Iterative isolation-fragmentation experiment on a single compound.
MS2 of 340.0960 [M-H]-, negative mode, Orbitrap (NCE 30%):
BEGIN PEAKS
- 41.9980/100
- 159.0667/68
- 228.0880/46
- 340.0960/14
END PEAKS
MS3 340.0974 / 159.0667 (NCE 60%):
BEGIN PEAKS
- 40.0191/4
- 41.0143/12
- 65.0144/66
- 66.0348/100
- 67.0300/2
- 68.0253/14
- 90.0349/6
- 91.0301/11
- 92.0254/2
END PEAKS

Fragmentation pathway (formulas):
C17H15ClN5O-, minus C9H8ClNO gives C8H7N4-
FORMULA: C17H16ClN5O
SMILES: O=C(NCCNc1cc(-n2cccc2)ncn1)c1ccccc1Cl
